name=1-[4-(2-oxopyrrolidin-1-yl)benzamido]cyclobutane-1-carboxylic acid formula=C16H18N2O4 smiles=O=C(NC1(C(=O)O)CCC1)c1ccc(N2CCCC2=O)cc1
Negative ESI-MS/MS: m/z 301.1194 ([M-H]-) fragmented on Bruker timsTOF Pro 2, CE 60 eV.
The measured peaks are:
- BIG PEAKS (over 30%): 160.0766
- MID-SIZE PEAKS (5 to 30%): 84.0453 144.0443 159.0552 202.0885 227.0795
- SMALL PEAKS (up to 5%): 94.0294 158.0498 172.0536
Ion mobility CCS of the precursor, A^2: 195.7
